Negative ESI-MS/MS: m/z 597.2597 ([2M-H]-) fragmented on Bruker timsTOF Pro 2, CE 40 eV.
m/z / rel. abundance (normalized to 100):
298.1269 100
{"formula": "C15H19F2NO3", "rdbe": "6", "smiles": "O=C(O)C1C2CCC(C2)C1NC(=O)C1C2CCC(F)(F)C21"}
